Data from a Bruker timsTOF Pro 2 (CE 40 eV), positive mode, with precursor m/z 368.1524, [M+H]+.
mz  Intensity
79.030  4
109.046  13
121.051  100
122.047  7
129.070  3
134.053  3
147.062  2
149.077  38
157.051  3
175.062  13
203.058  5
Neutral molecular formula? C19H18FN5O2. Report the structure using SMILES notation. O=C(CCc1nc(-c2ncccn2)no1)N1CCCC1c1cccc(F)c1.
